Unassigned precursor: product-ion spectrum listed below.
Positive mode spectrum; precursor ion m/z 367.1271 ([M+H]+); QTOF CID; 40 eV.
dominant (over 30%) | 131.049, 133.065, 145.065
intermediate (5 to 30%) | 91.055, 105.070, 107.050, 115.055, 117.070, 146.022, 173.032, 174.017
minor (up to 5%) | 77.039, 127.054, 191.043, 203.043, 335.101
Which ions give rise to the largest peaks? 145.065 C10H9O+, 133.065 C9H9O+, 131.049 C9H7O+. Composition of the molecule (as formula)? C18H17F3N2O3. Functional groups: amide, methoxy, benzene ring, pyridine, trifluoromethyl. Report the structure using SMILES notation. COCC1(NC(=O)c2cccc(C(F)(F)F)n2)COc2ccccc2C1. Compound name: N-[3-(methoxymethyl)-3,4-dihydro-2H-1-benzopyran-3-yl]-6-(trifluoromethyl)pyridine-2-carboxamide.
